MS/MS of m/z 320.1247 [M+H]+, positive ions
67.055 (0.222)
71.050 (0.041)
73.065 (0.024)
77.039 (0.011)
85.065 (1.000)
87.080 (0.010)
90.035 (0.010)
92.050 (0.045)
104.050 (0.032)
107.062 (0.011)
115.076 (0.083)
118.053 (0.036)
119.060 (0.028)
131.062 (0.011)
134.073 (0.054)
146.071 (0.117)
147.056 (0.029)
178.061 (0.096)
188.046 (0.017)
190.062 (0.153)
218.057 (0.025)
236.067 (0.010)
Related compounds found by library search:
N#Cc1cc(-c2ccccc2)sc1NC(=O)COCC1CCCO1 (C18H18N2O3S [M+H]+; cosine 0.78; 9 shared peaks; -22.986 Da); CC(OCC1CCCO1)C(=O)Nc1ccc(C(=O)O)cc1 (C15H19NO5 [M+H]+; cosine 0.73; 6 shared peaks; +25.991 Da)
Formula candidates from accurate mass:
C16H21N3S2 (-0.8 ppm), C15H17N3O5 (+1.9 ppm), C11H21F3NO4P (+4.4 ppm), C12H21N3O5S (-8.7 ppm), C13H16F3N3O3 (+9.5 ppm); 47 CHNOPSFCl formulas within 10 ppm
Formula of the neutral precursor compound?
C15H17N3O5
What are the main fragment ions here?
190.062 C9H8N3O2+; 178.061 C8H8N3O2+; 134.073 C7H8N3+; 115.076 C6H11O2+; 92.050 C6H6N+; 85.065 C5H9O+; 71.050 C4H7O+; 67.055 C5H7+
Present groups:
amide, benzene ring
Give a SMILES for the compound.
O=C(COCC1CCCO1)Nc1cccc(-c2noc(=O)[nH]2)c1
Which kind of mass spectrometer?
Bruker timsTOF Pro 2
Which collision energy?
40 eV
CCS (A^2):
180.9
